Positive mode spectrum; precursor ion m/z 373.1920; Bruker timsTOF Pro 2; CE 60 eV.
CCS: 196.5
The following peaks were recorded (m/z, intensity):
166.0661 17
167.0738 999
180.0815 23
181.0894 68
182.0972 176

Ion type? [M+H]+
Neutral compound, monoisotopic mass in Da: 372.1838
Calculated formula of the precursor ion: C24H25N2O2+
Product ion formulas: 182.0972 C13H12N+; 181.0894 C13H11N+; 167.0738 C12H9N+
Which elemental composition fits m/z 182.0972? C13H12N+
The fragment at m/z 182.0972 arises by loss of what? C11H13NO2
Deduce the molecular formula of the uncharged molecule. C24H24N2O2
rdbe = 14
What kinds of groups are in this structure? amide, benzene ring, pyridine
Record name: 2-(2,3-dihydro-1H-inden-5-yloxy)-N-[(4-methylphenyl)(pyridin-2-yl)methyl]acetamide
Elucidated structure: Cc1ccc(C(NC(=O)COc2ccc3c(c2)CCC3)c2ccccn2)cc1
